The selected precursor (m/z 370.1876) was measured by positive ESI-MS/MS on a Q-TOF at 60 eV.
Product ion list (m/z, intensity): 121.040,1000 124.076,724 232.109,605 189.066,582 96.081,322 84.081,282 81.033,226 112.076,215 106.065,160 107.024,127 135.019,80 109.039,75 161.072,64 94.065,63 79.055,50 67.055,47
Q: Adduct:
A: [M+H]+
Q: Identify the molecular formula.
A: C19H23N5O3
Q: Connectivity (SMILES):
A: NC(=O)c1cc(NC(=O)C2CCCN(CC(=O)Nc3ccccc3)C2)c[nH]1
